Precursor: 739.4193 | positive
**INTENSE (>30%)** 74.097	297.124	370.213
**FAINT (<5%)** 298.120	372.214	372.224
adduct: [2M+H]+
neutral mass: 369.2052
formula: C21H27N3O3
rdbe: 10
smiles: CCN(CC)C(=O)C1(NC(=O)c2cc3ccccc3c(=O)[nH]2)CCCCC1
instrument: Bruker timsTOF Pro 2
collision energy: 20 eV
ccs: 259.5
